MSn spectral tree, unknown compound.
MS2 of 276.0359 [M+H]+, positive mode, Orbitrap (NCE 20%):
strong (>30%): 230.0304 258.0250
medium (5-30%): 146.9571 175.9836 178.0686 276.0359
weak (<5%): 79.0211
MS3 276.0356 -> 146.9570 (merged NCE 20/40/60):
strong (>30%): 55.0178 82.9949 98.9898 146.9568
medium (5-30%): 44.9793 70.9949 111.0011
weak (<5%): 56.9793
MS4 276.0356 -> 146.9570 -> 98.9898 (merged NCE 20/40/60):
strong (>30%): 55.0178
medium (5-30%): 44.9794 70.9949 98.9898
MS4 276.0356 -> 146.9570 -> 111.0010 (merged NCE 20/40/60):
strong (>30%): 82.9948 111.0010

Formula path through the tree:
C10H14NO4S2+ -(C6H11NO2)-> C4H3O2S2+ -(OS)-> C4H3OS+
{"formula": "C10H13NO4S2", "smiles": "O=C(O)C1CCCN(S(=O)(=O)c2cccs2)C1"}
